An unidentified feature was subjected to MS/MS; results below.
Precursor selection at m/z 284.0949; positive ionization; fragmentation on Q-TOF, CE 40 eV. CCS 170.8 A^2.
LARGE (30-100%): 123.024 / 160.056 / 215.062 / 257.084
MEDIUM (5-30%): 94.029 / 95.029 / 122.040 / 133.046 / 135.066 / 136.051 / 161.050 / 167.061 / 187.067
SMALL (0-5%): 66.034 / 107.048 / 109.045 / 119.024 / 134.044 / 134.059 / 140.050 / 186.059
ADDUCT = [M+H]+
FORMULA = C14H10FN5O
SMILES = O=C(Nc1ccc(-n2cncn2)nc1)c1ccc(F)cc1
